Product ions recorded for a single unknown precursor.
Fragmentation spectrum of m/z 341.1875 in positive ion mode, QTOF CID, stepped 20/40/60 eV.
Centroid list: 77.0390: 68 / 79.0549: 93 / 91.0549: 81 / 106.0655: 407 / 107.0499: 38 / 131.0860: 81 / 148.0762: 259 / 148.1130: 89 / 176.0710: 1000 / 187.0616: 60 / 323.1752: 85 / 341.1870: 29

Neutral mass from [M+H]+: 341.1875 - 1.0073 = 340.1802 Da.
Candidates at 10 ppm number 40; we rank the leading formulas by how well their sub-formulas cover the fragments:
C20H24N2O3 +4.5 ppm, 97%
C15H25ClN6O +7.0 ppm, 97%
C14H25N6O2P +7.5 ppm, 97%
C13H21FN8O2 +9.0 ppm, 97%
Fragment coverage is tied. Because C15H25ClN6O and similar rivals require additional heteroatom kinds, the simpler C20H24N2O3 is chosen (+4.5 ppm; RDBE 10).
Fragment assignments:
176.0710 C10H10NO2+, loss of C10H15NO
148.1130 C10H14N+, loss of C10H11NO3
148.0762 C9H10NO+, loss of C11H15NO2
106.0655 C7H8N+, loss of C13H17NO3
79.0549 C6H7+, loss of C14H18N2O3
Which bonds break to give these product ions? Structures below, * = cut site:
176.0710 *C(=O)c1cc(NC(C)=O)ccc1C
148.1130 *NC(C)C(*)Cc1ccccc1
148.0762 *c1cc(NC(C)=O)ccc1C
106.0655 *Nc1ccc(C)c(*)c1
The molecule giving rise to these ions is CC(=O)Nc1ccc(C)c(C(=O)NC(C)C(O)Cc2ccccc2)c1 (C20H24N2O3).
